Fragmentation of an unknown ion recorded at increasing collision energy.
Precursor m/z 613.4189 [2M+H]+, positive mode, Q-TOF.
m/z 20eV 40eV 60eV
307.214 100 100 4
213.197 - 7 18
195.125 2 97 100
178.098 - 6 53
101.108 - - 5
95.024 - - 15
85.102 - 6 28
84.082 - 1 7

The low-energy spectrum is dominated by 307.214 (C16H27N4O2+), the high-energy spectrum by 195.125 (C9H15N4O+).
fragments	307.214 C16H27N4O2+, 213.197 C12H25N2O+, 195.125 C9H15N4O+, 178.098 C9H12N3O+, 95.024 C4H3N2O+, 85.102 C6H13+
formula	C16H26N4O2
smiles	CC(C(=O)NC1CCN(C(=O)c2cn[nH]c2)CC1)C(C)(C)C
